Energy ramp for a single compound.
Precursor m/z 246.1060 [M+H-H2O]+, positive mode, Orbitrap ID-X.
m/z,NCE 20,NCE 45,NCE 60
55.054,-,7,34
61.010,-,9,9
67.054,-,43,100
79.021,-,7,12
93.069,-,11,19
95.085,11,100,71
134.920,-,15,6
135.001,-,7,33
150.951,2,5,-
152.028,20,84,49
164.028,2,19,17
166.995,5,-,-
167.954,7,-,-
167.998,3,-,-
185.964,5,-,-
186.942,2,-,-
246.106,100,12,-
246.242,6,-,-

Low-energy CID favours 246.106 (C13H16N3S+), whereas high-energy CID favours 67.054 (C5H7+).
{"fragments": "164.028 C7H6N3S+; 152.028 C6H6N3S+; 135.001 C6H3N2S+; 95.085 C7H11+; 93.069 C7H9+; 67.054 C5H7+; 55.054 C4H7+", "formula": "C13H17N3OS", "smiles": "OC1(CNc2ncnc3sccc23)CCCCC1"}
